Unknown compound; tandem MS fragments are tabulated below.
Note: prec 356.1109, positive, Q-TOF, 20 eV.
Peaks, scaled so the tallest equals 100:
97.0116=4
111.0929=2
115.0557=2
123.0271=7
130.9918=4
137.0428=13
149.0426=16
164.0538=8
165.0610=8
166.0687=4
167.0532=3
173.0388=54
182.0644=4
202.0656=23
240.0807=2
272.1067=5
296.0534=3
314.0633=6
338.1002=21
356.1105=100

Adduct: [M+H]+
Formula: C15H21N3O3S2
Smiles: O=S(=O)(c1cnn(C(C)C)c1)N1CC(CO)C(c2ccsc2)C1
